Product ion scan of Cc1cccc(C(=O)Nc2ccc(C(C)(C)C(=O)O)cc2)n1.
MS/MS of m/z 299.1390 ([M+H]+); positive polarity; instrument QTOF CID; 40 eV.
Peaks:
major, above 30% of base peak: 92.0501 [C6H6N+], 281.1292 [C17H17N2O2+]
moderate, 5-30%: 117.0705 [C9H9+], 118.0774 [C9H10+], 134.0971 [C9H12N+], 236.1317
minor, below 5%: 65.0396, 106.0656, 110.0607, 115.0548 [C9H7+], 120.0450 [C7H6NO+], 266.1053 [C16H14N2O2+]
